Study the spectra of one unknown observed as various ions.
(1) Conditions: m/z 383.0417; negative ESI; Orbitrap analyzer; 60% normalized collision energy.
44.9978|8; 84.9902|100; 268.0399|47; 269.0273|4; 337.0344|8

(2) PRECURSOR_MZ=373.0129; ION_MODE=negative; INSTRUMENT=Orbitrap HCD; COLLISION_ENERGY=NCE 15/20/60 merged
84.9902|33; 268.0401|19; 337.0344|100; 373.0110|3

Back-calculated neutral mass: 338.0435 from 383.0417 as [M+HCOO]-; 338.0435 from 373.0129 as [M+Cl]-.
{"formula": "C16H10ClF3N2O", "fragments": "from the [M+HCOO]- precursor, 84.9902 CF3O-", "class": "Quinolines and derivatives / Aminoquinolines and derivatives", "smiles": "FC(F)(F)Oc1ccc(Nc2ccc3cccc(Cl)c3n2)cc1"}
